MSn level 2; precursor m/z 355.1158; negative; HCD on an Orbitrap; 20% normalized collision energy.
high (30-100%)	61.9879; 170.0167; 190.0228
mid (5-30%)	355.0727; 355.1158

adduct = [M+Cl]-
neutral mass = 320.1460
formula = C13H19F3N4O2
fragments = 190.0228 C6H3F3N3O-, 170.0167 C6H2F2N3O-
smiles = CC1(C)CC(NC(=O)Nc2cnn(CC(F)(F)F)c2)CCO1
